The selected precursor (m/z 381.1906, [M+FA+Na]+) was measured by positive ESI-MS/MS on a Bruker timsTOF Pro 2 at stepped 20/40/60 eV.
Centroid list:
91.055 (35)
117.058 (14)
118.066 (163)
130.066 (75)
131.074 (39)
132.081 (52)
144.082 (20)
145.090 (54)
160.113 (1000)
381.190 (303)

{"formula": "C18H24N4O", "fragments": "160.113 C11H14N+, 145.090 C10H11N+, 132.081 C9H10N+, 131.074 C9H9N+, 130.066 C9H8N+, 118.066 C8H8N+, 91.055 C7H7+", "diagnostic_ions": "91.055 = benzyl/tropylium", "groups": "amide, secondary amine, benzene ring, pyrazole", "smiles": "CC(=O)Nc1ccc(CCNC2CCCc3c2cnn3C)cc1"}
